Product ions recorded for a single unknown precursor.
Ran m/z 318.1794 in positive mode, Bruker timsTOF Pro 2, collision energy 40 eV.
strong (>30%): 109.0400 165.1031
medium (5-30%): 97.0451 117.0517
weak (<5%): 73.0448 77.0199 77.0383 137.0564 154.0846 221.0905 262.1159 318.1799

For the [M+H]+ case the neutral comes to 318.1794 - 1.0073 = 317.1721 Da.
Taking C15H22F3N3O from the 23 candidates at 10 ppm (+2.0 ppm error, RDBE 5).
Can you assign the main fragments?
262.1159 C11H15F3N3O+, loss of butene (C4H8)
165.1031 C9H13N2O+, loss of C6H10F3N
117.0517 C6H7F2+, loss of C9H16FN3O
109.0400 C5H5N2O+, loss of C10H18F3N
97.0451 C6H6F+, loss of C9H17F2N3O
73.0448 C4H6F+, loss of C11H17F2N3O
Best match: Cc1c(C(=O)N2CC(C)(CC(F)(F)F)C2)cnn1CC(C)C [C15H22F3N3O]
Similar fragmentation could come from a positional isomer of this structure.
